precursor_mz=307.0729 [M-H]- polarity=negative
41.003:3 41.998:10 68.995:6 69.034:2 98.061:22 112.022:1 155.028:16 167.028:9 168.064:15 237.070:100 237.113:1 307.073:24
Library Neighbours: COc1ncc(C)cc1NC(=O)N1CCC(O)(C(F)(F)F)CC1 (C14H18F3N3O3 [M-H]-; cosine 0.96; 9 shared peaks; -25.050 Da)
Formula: C12H15F3N2O2S
Precursor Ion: C12H14F3N2O2S-
Diagnostic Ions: 41.998 = cyanate
Groups: alcohol; urea; piperidine; thiophene; trifluoromethyl
Smiles: c1(NC(=O)N2CCC(O)(C(F)(F)F)CC2)cscc1C
Instrument: Orbitrap ID-X
Collision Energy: 20% (normalized)
